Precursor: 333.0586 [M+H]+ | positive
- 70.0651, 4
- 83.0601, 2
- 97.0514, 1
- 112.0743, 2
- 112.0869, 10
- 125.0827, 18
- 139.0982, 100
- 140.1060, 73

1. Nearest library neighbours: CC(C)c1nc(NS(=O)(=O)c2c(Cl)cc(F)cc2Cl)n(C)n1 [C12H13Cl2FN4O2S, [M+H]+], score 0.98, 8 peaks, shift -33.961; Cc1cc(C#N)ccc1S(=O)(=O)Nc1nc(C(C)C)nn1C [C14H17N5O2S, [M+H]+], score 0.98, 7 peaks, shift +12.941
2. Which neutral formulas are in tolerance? C12H14ClFN4O2S (+1.0 ppm), C16H11F2N2O2P (-3.9 ppm), C10H7F3N6O4 (+9.7 ppm); 106 CHNOPSFCl formulas within 10 ppm
3. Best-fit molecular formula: C12H14ClFN4O2S
4. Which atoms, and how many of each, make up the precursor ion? C12H15ClFN4O2S+
5. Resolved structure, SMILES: CC(C)c1nc(NS(=O)(=O)c2cc(F)ccc2Cl)n(C)n1
6. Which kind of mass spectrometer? Bruker timsTOF Pro 2
7. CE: 40 eV
8. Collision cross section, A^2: 168.6
